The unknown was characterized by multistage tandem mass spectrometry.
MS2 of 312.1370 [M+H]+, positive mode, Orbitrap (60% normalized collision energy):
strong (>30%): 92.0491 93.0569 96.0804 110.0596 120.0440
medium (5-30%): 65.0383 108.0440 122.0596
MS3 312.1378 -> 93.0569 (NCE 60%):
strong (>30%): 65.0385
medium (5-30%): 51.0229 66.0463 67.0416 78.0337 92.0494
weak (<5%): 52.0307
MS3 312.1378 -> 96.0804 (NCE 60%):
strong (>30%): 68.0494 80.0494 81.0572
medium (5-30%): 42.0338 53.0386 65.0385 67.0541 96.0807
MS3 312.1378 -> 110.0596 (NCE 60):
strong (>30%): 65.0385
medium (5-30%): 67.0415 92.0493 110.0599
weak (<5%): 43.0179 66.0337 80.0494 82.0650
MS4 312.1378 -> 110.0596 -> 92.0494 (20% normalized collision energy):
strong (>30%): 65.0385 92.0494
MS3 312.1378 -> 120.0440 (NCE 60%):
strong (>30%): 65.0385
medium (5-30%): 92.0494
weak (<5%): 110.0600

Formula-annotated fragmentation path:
C14H22N3O3S+ -(C8H15N2O3S)-> C6H7N+
C14H22N3O3S+ -(C8H12N2O3S)-> C6H10N+
C14H22N3O3S+ -(C8H14N2O2S)-> C6H8NO+ -(H2O)-> C6H6N+
C14H22N3O3S+ -(C7H16N2O2S)-> C7H6NO+
1. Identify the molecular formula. C14H21N3O3S
2. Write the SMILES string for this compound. Cc1ncccc1C(=O)NCC1CCN(S(C)(=O)=O)CC1
